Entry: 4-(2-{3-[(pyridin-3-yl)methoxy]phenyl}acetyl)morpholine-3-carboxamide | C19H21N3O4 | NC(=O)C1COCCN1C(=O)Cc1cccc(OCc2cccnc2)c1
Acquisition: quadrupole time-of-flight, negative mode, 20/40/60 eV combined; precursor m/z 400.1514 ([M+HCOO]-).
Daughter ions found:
mz,intensity
354.146,100
155.047,75
198.091,60
106.042,43
224.071,37
99.056,18
129.066,17
132.020,10
